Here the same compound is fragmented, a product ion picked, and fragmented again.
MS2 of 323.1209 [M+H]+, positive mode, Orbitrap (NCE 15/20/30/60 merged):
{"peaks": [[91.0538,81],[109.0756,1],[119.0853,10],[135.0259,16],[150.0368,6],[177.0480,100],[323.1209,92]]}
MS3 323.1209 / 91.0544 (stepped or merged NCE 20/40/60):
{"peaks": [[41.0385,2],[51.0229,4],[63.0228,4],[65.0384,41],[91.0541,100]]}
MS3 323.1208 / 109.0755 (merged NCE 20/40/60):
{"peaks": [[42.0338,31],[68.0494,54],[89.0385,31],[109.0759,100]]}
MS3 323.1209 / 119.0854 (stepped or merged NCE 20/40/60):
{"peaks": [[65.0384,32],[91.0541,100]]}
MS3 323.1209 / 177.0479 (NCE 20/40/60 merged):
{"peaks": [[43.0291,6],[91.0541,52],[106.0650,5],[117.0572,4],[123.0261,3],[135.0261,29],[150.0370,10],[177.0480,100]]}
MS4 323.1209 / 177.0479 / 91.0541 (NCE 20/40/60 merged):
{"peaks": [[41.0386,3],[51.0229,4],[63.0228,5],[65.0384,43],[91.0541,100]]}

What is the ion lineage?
C19H19N2OS+, minus C12H12N2OS gives C7H7+
C19H19N2OS+, minus C10H8N2OS gives C9H11+
C19H19N2OS+, minus C10H10O gives C9H9N2S+, minus C2H2N2S gives C7H7+
Formula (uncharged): C19H18N2OS. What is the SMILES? CCC(C(=O)Nc1nc(-c2ccccc2)cs1)c1ccccc1.
